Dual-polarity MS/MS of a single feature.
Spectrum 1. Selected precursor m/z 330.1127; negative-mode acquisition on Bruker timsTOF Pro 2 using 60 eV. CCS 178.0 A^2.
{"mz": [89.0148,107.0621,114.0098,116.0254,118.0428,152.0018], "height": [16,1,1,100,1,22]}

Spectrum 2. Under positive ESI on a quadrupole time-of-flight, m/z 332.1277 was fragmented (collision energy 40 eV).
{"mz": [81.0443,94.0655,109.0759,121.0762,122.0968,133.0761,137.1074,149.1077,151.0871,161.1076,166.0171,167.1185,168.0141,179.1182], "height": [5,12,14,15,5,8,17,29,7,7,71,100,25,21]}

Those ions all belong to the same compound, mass 331.1200 from 330.1127 as [M-H]-; 331.1204 from 332.1277 as [M+H]+.
{"formula": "C16H18ClN5O", "fragments": "from the [M+H]+ precursor, 179.1182 C10H15N2O+; 167.1185 C9H15N2O+; 166.0171 C7H5ClN3+; 149.1077 C9H13N2+; 137.1074 C8H13N2+", "smiles": "CCn1cc(C2OCCC2CNc2ncc(C#N)cc2Cl)cn1"}
